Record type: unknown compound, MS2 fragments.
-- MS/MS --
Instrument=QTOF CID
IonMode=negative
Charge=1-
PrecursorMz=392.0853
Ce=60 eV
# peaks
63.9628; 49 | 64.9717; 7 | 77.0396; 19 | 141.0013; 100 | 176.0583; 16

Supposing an [M-H]- ion, M works out to 392.0853 + 1.0073 = 393.0926 Da.
The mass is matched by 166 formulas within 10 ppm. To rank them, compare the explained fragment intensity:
C16H19N5O3S2 -0.9 ppm, 100%
C10H20N9O2PS2 +1.7 ppm, 100%
C13H17F2N5O5S +1.9 ppm, 100%
Coverage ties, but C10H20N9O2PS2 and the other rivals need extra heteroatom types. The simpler C16H19N5O3S2 is right (-0.9 ppm; RDBE 10).
Going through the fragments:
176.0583 C7H6N5O-, loss of C9H12O2S2
141.0013 C6H5O2S-, loss of C10H13N5OS
77.0396 C6H5-, loss of C10H13N5O3S2
64.9717 HO2S-, loss of C16H17N5OS
63.9628 O2S-, loss of C16H18N5OS
Identified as N-{1-[3-(1-methyl-1H-pyrazol-3-yl)-1,2,4-oxadiazol-5-yl]-3-(methylsulfanyl)propyl}benzenesulfonamide (C16H19N5O3S2); SMILES: CSCCC(NS(=O)(=O)c1ccccc1)c1nc(-c2ccn(C)n2)no1
